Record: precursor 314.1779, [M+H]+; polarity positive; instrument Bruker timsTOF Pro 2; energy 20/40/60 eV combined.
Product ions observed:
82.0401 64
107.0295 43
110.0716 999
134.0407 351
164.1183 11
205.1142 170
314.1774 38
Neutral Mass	313.1703
Precursor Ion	C17H21FN5+
Fragments	205.1142 C12H14FN2+, 134.0407 C8H5FN+, 110.0716 C5H8N3+
Formula	C17H20FN5
Rdbe	10
Groups	secondary amine; nitrile; benzene ring; aryl fluoride
Smiles	CC(C)C(NCc1cc(C#N)ccc1F)c1nnc2n1CCC2
